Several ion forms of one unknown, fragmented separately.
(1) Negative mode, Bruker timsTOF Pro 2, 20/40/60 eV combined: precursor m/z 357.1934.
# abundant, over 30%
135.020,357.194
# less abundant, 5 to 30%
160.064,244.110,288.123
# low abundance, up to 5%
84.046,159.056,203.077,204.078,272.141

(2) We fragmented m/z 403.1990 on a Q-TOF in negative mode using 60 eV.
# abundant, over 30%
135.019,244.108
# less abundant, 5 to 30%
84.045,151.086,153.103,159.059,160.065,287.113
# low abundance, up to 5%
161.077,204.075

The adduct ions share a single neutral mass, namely 358.2007 from 357.1934 as [M-H]-, 358.2008 from 403.1990 as [M+HCOO]-.
Composition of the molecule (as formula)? C19H26N4O3. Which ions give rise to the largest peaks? from the [M+HCOO]- precursor, 160.065 C9H8N2O-; 159.059 C9H7N2O-; 153.103 C8H13N2O-; 135.019 C6H3N2O2-; 84.045 C4H6NO-. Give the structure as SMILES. C1CCC(Oc2ccc(NC(=O)N3CCC(N4CCCC4=O)C3)cn2)C1.
